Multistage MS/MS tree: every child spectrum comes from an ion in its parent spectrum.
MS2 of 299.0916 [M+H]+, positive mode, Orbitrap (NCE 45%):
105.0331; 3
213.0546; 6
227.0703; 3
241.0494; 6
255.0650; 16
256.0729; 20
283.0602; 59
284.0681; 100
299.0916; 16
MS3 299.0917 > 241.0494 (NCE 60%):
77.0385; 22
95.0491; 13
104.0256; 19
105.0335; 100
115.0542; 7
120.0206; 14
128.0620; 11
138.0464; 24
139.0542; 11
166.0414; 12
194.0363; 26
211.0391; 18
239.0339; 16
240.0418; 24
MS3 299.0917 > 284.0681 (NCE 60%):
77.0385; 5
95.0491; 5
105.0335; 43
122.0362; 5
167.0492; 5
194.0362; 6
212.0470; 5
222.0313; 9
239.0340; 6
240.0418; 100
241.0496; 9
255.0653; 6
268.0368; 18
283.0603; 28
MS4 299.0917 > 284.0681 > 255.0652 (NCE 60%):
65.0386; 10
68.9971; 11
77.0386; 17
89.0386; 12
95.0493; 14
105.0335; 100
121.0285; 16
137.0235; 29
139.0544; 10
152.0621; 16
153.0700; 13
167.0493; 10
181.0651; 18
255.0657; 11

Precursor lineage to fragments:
C17H15O5+ -(C3H6O)-> C14H9O4+
C17H15O5+ -(CH3)-> C16H12O5+ -(CHO)-> C15H11O4+
Q: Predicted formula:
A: C17H14O5
Q: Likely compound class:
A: Flavonoids
Q: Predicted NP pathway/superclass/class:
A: Shikimates and Phenylpropanoids; Flavonoids
Q: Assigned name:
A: 5-Hydroxy-3,7-dimethoxyflavone
Q: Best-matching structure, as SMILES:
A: COc1cc(O)c2c(=O)c(OC)c(-c3ccccc3)oc2c1
Q: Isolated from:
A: Kaempferia parviflora, Heliotropium stenophyllum, Heliotropium pycnophyllum and 4 more
